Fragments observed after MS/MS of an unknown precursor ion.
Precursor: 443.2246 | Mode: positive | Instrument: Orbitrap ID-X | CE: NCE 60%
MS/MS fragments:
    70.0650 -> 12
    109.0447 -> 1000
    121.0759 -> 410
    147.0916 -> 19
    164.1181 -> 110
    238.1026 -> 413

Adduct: [M+H]+
Formula: C27H27FN4O
Smiles: O=C(CCc1cn(Cc2ccccc2F)c2ccccc12)N1CCN(c2ccccn2)CC1
Name: 3-{1-[(2-FLUOROPHENYL)METHYL]-1H-INDOL-3-YL}-1-[4-(PYRIDIN-2-YL)PIPERAZIN-1-YL]PROPAN-1-ONE
